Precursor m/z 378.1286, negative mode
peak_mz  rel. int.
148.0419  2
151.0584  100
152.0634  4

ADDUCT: [M-H]-
FORMULA: C21H21N3O2S
FRAGMENTS: 151.0584 C9H11S-
RDBE: 13
SMILES: n1cccnc1Oc1ccc(NC(=O)c2cc3c(s2)CCCCC3)c(C)c1
INSTRUMENT: Bruker timsTOF Pro 2
COLLISION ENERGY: 40 eV
CCS: 205.8
